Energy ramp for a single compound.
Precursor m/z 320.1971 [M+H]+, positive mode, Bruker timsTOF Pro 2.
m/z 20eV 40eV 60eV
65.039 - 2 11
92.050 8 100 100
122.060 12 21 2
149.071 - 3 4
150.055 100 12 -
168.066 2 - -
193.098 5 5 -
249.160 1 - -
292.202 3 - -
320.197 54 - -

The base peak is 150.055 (C8H8NO2+) when the collision energy is low and 92.050 (C6H6N+) when it is high.
Fragments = 150.055 C8H8NO2+, 122.060 C7H8NO+, 92.050 C6H6N+, 65.039 C5H5+
Formula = C17H25N3O3
Smiles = COc1cc(C)cnc1C(=O)N1CCN(CC(C)C)C(=O)C1C
Name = 4-(3-methoxy-5-methylpyridine-2-carbonyl)-3-methyl-1-(2-methylpropyl)piperazin-2-one
